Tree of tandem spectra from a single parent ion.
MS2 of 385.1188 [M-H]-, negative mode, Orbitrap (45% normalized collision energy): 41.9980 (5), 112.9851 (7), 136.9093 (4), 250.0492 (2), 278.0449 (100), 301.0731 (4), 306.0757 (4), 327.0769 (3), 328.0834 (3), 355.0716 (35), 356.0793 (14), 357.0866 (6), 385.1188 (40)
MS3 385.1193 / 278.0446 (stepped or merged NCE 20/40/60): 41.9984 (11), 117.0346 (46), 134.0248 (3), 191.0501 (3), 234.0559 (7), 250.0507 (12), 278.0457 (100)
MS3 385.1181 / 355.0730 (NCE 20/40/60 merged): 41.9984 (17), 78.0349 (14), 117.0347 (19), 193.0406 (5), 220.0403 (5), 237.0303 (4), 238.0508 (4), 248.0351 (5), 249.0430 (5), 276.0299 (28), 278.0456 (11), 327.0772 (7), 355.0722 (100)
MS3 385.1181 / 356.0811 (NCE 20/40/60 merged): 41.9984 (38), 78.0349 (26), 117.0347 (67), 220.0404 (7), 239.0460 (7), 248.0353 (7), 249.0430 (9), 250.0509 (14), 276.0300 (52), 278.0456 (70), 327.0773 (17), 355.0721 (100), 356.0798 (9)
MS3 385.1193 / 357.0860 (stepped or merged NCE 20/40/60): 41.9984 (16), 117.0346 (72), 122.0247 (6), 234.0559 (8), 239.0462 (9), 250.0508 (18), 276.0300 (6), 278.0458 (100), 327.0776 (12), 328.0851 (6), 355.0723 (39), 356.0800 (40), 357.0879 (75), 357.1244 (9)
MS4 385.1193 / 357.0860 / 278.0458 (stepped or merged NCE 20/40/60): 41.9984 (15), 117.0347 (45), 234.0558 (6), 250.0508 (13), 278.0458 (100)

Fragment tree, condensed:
C23H17N2O4-, minus C7H9N gives C16H8NO4-
C23H17N2O4-, minus C2H6 gives C21H11N2O4-
C23H17N2O4-, minus C2H5 gives C21H12N2O4-
C23H17N2O4-, minus C2H4 gives C21H13N2O4-, minus C5H5N gives C16H8NO4-
Formula	C23H18N2O4
Class	Flavonoids
Smiles	CCOc1ccccc1-c1cc(=O)c2ccc(NC(=O)c3ccncc3)cc2o1
